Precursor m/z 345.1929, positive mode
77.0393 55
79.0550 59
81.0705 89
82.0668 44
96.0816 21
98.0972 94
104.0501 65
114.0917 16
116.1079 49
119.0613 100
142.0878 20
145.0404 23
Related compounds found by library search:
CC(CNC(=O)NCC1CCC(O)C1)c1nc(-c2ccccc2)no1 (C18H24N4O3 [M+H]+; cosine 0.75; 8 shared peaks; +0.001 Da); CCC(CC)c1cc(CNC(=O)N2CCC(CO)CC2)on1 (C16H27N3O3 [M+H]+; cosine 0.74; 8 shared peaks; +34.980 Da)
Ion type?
[M+H]+
Formula:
C18H24N4O3
Which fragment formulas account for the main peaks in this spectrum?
119.0613 C7H7N2+; 104.0501 C7H6N+; 98.0972 C6H12N+; 81.0705 C6H9+; 79.0550 C6H7+
Assigned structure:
CC(CNC(=O)N1CCC(C)C1CO)c1nc(-c2ccccc2)no1
Name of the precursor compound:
2-(hydroxymethyl)-3-methyl-N-[2-(3-phenyl-1,2,4-oxadiazol-5-yl)propyl]pyrrolidine-1-carboxamide
MS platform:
Bruker timsTOF Pro 2
CE:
60 eV
CCS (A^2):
183.9
